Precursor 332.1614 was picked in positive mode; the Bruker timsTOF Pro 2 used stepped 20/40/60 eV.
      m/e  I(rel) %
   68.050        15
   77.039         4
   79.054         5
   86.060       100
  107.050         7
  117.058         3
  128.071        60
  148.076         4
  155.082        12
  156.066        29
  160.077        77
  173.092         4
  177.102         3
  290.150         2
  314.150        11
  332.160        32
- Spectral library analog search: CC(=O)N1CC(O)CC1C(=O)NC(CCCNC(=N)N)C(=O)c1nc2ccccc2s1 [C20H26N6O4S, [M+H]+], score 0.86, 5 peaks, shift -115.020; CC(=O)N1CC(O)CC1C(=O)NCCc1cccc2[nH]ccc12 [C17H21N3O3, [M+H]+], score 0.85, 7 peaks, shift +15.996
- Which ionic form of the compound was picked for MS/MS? [M+H]+
- Monoisotopic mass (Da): 331.1532
- What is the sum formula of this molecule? C17H21N3O4
- Which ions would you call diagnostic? 77.039 = phenyl
- Structure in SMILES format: CC(=O)N1CC(O)CC1C(=O)NCCc1nc2c(C)cccc2o1
